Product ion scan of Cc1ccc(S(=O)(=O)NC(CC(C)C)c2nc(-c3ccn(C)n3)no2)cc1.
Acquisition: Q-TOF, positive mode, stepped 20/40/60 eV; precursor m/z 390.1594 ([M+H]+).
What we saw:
- INTENSE (30-100%): 240.1062 91.0552 155.0170 123.0674 151.0625
- MODERATE (5-30%): 390.1606 235.1437 184.0436 192.0888
- FAINT (0-5%): 96.0563 178.0734 179.0809
Ion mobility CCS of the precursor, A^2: 192.4
